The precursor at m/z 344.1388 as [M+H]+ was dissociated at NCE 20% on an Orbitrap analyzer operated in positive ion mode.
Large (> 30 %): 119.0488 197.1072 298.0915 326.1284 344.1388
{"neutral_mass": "343.1321", "candidate_formulas": "C13H18F5N3O2 (-1.1 ppm), C21H17N3O2 (-1.6 ppm), C15H28Cl2FNS (+3.4 ppm), C15H23Cl2N5 (-4.5 ppm), C11H26N3O5PS (-4.5 ppm); 30 CHNOPSFCl formulas within 5 ppm", "formula": "C21H17N3O2", "smiles": "N#Cc1ccc2[nH]cc(CCCCN3C(=O)c4ccccc4C3=O)c2c1"}
